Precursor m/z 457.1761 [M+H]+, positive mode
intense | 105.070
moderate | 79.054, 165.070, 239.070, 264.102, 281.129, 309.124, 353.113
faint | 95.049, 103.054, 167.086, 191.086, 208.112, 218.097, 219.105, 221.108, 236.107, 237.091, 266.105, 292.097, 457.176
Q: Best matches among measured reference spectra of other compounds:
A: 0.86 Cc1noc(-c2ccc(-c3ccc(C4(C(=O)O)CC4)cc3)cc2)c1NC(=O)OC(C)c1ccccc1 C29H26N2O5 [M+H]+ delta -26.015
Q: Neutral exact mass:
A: 456.1685
Q: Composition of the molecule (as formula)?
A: C27H24N2O5
Q: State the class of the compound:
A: Benzenoids > Benzene and substituted derivatives > Biphenyls and derivatives
Q: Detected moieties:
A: carboxylic acid, carbamate, benzene ring
Q: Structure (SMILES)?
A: C(=O)(O)Cc1ccc(-c2ccc(-c3onc(C)c3NC(=O)OC(C)c3ccccc3)cc2)cc1
Q: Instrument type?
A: Orbitrap ID-X
Q: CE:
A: NCE 15/20/60 merged
